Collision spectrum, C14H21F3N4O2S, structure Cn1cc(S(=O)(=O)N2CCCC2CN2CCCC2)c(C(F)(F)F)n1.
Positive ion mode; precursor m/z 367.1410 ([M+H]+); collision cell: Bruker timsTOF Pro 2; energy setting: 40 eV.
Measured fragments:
[367.1426 (234)[C14H22F3N4O2S+] 296.0685 (408)[C10H13F3N3O2S+] 276.0616 (40)[C10H12F2N3O2S+] 242.0210 (96) 222.0150 (179) 212.9946 (999)[C5H4F3N2O2S+] 110.0970 (40)[C7H12N+] 84.0810 (109)[C5H10N+]]
Ion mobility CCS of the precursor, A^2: 172.2
